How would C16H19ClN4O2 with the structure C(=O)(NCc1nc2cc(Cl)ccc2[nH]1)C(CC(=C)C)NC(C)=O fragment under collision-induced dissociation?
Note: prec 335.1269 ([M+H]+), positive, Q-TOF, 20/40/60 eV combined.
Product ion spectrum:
335.1279 42
317.1176 5
293.1170 6
276.0909 4
237.0536 6
192.0329 5
182.0487 58
165.0220 100
153.1029 13
138.0111 7
126.0920 14
112.0762 8
95.0494 4
84.0811 56
Collision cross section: 180.6
